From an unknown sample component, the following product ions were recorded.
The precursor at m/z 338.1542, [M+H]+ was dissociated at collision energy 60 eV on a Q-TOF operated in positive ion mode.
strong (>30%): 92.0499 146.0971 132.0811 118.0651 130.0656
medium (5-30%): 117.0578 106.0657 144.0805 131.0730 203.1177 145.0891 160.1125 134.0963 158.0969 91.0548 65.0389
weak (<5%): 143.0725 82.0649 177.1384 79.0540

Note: [M+H]+ assumed; M = 338.1542 - 1.0073 = 337.1469 Da.
Tolerance 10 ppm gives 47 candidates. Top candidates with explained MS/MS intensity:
C16H21ClFN5 -0.1 ppm, 100%
C16H23N3O3S +2.7 ppm, 100%
C17H16FN7 +5.3 ppm, 100%
Coverage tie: C16H23N3O3S and C17H16FN7. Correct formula C16H23N3O3S, mass error +2.7 ppm, RDBE 7.
MS2 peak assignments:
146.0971 C10H12N+, loss of C6H12N2O3S
144.0805 C10H10N+, loss of C6H14N2O3S
132.0811 C9H10N+, loss of C7H14N2O3S
131.0730 C9H9N+, loss of C7H15N2O3S
130.0656 C9H8N+, loss of C7H16N2O3S
118.0651 C8H8N+, loss of C8H16N2O3S
117.0578 C8H7N+, loss of C8H17N2O3S
106.0657 C7H8N+, loss of C9H16N2O3S
92.0499 C6H6N+, loss of C10H18N2O3S
Fragment-to-structure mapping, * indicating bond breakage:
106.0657 *C(*)Cc1cccnc1
92.0499 *Cc1cccnc1
So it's O=C(NC1CCS(=O)(=O)C1)N1CCC(Cc2cccnc2)CC1, which fits C16H23N3O3S.
